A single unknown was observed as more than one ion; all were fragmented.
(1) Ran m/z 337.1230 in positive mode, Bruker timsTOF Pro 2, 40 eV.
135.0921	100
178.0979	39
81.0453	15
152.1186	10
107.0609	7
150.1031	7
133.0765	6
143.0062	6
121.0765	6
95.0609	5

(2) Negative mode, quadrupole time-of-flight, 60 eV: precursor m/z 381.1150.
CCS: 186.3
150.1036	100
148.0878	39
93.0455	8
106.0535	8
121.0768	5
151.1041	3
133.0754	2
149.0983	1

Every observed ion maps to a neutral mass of 336.1157 from 337.1230 as [M+H]+, 336.1168 from 381.1150 as [M+HCOO]-.
- Formula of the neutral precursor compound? C16H18ClFN4O
- Can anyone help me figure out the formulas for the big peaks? from the [M+H]+ precursor, 178.0979 C9H12N3O+, 152.1186 C8H14N3+, 135.0921 C8H11N2+, 107.0609 C6H7N2+, 81.0453 C4H5N2+
- In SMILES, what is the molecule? O=C(NCc1ccc(Cl)cc1F)N1CCC(c2ccn[nH]2)CC1
- Which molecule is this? N-[(4-chloro-2-fluorophenyl)methyl]-4-(1H-pyrazol-5-yl)piperidine-1-carboxamide
